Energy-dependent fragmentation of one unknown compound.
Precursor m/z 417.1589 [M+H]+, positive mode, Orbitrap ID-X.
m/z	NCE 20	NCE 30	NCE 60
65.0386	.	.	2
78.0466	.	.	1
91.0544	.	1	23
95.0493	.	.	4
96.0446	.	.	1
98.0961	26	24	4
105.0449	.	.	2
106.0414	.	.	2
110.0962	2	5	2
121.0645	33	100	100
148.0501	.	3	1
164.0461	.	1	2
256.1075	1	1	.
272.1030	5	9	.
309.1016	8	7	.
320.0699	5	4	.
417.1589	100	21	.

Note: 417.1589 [C20H25N4O4S+] is the top peak at low CE, replaced by 121.0645 [C8H9O+] once the energy is high.
Q: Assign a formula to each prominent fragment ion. 121.0645 C8H9O+; 98.0961 C6H12N+; 91.0544 C7H7+
Which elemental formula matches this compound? C20H24N4O4S
Suggested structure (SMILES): COc1cccc(Cn2nc3ccc(S(=O)(=O)N4CCC(C)CC4)cn3c2=O)c1
